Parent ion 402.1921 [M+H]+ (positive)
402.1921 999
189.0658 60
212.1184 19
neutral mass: 401.1852
candidate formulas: C23H23N5O2 (-0.9 ppm), C15H25ClFN9O (-1.6 ppm), C12H25F6N5O3 (-3.3 ppm), C16H28FN7S2 (+4.1 ppm); 41 CHNOPSFCl formulas within 5 ppm
formula: C23H23N5O2
fragments: 189.0658 C10H9N2O2+
groups: amide; benzene ring; pyridine; piperidine; pyrazole
smiles: Cn1c(=O)c2ccc(C(=O)N3CCC(c4ccc5cccnc5n4)CC3)cc2n1C
name: 1,2-dimethyl-6-[4-(1,8-naphthyridin-2-yl)piperidine-1-carbonyl]-2,3-dihydro-1H-indazol-3-one
instrument: Orbitrap ID-X
collision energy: 20% (normalized)
